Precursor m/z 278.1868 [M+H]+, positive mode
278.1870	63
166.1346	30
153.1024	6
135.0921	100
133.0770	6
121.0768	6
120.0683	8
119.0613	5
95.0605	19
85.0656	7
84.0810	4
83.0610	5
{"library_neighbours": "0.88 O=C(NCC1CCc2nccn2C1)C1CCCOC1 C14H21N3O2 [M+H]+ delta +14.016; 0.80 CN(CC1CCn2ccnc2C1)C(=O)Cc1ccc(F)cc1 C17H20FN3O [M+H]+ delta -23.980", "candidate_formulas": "C8H23N9S (-0.7 ppm), C15H23N3O2 (+1.8 ppm), C12H24FN3O3 (-2.3 ppm), C14H28ClNO2 (-4.8 ppm), C8H20FN9O (+7.4 ppm); 7 CHNOPSFCl formulas within 10 ppm", "formula": "C15H23N3O2", "fragments": "166.1346 C9H16N3+; 135.0921 C8H11N2+; 133.0770 C8H9N2+; 121.0768 C7H9N2+; 120.0683 C7H8N2+; 119.0613 C7H7N2+; 95.0605 C5H7N2+; 85.0656 C5H9O+", "name": "N-({5H,6H,7H,8H-imidazo[1,2-a]pyridin-6-yl}methyl)-N-methyloxane-3-carboxamide", "smiles": "c12nccn1CC(CN(C)C(=O)C1CCCOC1)CC2", "instrument": "Bruker timsTOF Pro 2", "collision_energy": "40 eV", "ccs": "162.7"}
